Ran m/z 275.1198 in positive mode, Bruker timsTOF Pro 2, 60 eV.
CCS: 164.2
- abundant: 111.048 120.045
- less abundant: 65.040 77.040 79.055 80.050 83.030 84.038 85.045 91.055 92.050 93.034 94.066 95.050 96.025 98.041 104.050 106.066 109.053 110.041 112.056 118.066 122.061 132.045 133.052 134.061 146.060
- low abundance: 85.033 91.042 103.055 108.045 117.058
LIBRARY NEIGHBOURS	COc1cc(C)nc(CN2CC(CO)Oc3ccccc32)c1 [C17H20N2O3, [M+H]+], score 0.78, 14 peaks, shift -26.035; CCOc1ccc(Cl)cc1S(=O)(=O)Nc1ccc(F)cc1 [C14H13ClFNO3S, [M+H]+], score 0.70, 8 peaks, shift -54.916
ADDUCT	[M+H]+
FORMULA	C15H15FN2O2
FRAGMENTS	146.060 C9H8NO+; 112.056 C6H7FN+; 111.048 C6H6FN+; 110.041 C6H5FN+; 106.066 C7H8N+
RDBE	9
SMILES	OCC1CN(Cc2cncc(F)c2)c2ccccc2O1
